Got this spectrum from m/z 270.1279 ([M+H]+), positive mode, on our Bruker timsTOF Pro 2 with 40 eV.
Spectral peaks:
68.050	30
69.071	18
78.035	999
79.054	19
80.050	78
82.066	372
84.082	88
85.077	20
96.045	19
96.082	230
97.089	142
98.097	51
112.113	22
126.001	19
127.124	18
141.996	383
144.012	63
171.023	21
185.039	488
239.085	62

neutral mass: 269.1198
precursor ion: C12H20N3O2S+
fragments: 185.039 C7H9N2O2S+, 141.996 C5H4NO2S+, 96.082 C6H10N+, 82.066 C5H8N+, 78.035 C5H4N+
diagnostic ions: 84.082 = tetrahydropyridinium (piperidine type)
formula: C12H19N3O2S
rdbe: 5
groups: secondary amine; sulfonamide; pyridine; piperidine
smiles: CNCC1CCCN(S(=O)(=O)c2cccnc2)C1
name: methyl({[1-(pyridine-3-sulfonyl)piperidin-3-yl]methyl})amine
